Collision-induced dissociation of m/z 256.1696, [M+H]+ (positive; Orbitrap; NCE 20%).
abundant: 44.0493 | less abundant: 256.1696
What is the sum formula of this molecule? C17H21NO. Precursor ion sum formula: C17H22NO+.
